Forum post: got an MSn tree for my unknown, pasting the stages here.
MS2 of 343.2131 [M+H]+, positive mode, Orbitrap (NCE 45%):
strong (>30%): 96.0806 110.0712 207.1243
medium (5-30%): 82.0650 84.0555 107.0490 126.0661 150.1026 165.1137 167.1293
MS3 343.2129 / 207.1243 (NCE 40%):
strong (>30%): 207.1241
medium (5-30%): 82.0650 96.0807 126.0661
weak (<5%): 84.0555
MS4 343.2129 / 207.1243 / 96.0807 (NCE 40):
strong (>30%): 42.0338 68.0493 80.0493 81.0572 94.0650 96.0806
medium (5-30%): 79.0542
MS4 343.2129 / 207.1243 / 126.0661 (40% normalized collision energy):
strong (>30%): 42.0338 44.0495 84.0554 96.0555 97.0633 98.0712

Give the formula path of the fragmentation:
C19H27N4O2+, minus C9H12O gives C10H15N4O+, minus C4H5N3O gives C6H10N+
1. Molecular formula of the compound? C19H26N4O2
2. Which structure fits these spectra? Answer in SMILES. CC(C)c1cccc(OCC(=O)N2CCC(c3nncn3C)CC2)c1
3. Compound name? 1-[4-(4-methyl-4H-1,2,4-triazol-3-yl)piperidin-1-yl]-2-[3-(propan-2-yl)phenoxy]ethan-1-one
